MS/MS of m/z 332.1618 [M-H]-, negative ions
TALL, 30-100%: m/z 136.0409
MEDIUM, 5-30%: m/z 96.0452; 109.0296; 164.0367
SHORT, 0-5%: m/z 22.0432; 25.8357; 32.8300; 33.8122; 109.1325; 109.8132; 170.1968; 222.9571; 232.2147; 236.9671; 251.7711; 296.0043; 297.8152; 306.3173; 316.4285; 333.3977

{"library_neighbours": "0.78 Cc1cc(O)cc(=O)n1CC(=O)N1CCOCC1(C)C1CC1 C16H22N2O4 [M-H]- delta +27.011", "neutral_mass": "333.1689", "formula": "C17H23N3O4", "precursor_ion": "C17H22N3O4-", "fragments": "164.0367 C8H6NO3-; 136.0409 C7H6NO2-; 96.0452 C5H6NO-", "groups": "amide, lactam, pyridine, piperidine", "smiles": "Cc1cc(O)cc(=O)n1CC(=O)N1CCC2(CCN(C)C2=O)CC1", "instrument": "Bruker timsTOF Pro 2", "collision_energy": "60 eV", "ccs": "185.5"}
